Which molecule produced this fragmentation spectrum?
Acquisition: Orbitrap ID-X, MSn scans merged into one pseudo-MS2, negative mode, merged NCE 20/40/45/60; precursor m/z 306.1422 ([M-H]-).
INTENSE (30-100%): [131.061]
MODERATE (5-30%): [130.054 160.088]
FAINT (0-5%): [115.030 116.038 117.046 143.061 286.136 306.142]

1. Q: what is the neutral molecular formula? C16H19F2N3O
2. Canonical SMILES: O=C(NCCc1nc2ccccc2[nH]1)C1CCCC(F)(F)C1
